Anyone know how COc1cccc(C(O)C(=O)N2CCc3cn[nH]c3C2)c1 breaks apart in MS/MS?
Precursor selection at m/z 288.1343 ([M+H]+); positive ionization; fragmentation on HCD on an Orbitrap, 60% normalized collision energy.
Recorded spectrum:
BEGIN PEAKS
67.0544(2.3) [C5H7+]
68.0496(4.1) [C4H6N+]
80.0497(9.0) [C5H6N+]
91.0545(14.3) [C7H7+]
95.0495(4.5) [C6H7O+]
95.0607(18.3) [C5H7N2+]
105.0451(7.0) [C6H5N2+]
107.0608(4.2) [C6H7N2+]
109.0765(4.3) [C6H9N2+]
117.0578(6.1) [C8H7N+]
120.0562(3.6) [C6H6N3+]
121.0653(37.4) [C8H9O+]
122.0718(100.0) [C6H8N3+]
133.0528(11.5) [C8H7NO+]
136.0763(4.5) [C8H10NO+]
148.0764(20.2) [C9H10NO+]
213.1037(2.9)
242.1303(3.6) [C14H16N3O+]
END PEAKS
